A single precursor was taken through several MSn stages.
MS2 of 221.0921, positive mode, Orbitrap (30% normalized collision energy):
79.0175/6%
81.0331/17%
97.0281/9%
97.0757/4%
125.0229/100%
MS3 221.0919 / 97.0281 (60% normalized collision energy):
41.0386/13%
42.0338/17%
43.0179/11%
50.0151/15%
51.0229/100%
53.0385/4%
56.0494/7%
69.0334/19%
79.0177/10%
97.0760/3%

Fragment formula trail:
C11H13N2O3+, minus C6H8N2O gives C5H5O2+
{"adduct": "[M+H]+", "formula": "C11H12N2O3", "smiles": "Cc1cc(C)n(Cc2ccc(C(=O)O)o2)n1"}
